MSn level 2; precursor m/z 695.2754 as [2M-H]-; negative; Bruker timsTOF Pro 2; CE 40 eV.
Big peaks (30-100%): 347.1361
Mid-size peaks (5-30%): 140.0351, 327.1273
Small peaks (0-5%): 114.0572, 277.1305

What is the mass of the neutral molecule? 348.1409. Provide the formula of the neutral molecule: C14H19F3N4O3. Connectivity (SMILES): Cc1nn(C)c(C)c1C(NC(=O)NC1CC(C(=O)O)C1)C(F)(F)F.
